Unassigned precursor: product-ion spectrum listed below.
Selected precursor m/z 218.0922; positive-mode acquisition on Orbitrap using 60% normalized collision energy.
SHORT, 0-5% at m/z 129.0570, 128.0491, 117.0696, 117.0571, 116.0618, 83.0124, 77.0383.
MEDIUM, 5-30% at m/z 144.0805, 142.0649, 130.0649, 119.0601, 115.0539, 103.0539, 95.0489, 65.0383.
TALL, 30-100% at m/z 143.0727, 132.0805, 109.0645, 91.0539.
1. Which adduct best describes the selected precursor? [M+H]+
2. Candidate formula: C11H11N3O2
3. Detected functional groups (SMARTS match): carboxylic acid; benzene ring
4. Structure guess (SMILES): Cc1cccc(-n2nnc(C(=O)O)c2C)c1
5. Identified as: 5-methyl-1-(3-methylphenyl)-1H-1,2,3-triazole-4-carboxylic acid
